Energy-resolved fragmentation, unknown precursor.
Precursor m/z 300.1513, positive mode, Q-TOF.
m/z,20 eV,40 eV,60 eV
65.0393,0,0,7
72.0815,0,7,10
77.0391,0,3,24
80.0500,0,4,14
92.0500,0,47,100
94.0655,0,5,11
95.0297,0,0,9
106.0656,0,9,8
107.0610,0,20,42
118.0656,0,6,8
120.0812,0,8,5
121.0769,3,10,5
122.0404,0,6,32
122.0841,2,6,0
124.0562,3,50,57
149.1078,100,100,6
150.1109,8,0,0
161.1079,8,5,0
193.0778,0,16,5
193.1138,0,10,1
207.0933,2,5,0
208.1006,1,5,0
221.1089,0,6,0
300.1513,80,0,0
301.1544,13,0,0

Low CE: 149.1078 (C9H13N2+) most intense. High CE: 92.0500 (C6H6N+) most intense.
{"adduct": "[M+H]+", "fragments": "193.0778 C10H10FN2O+; 149.1078 C9H13N2+; 124.0562 C7H7FN+; 122.0404 C7H5FN+; 94.0655 C6H8N+; 92.0500 C6H6N+; 80.0500 C5H6N+; 77.0391 C6H5+", "formula": "C17H18FN3O", "smiles": "CN(Cc1ccccn1)C1CCN(c2ccccc2F)C1=O"}
